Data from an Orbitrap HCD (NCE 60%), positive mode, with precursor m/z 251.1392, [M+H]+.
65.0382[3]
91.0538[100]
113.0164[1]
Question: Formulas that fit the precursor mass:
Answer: C13H18N2O3 (+0.7 ppm), C8H19ClN6O (+4.1 ppm), C7H19N6O2P (+4.8 ppm); 5 CHNOPSFCl formulas within 5 ppm
Question: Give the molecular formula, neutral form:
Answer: C13H18N2O3
Question: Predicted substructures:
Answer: alcohol, secondary amine, carbamate, benzene ring, piperazine
Question: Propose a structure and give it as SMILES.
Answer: O=C(OCc1ccccc1)N1CCNCC1CO
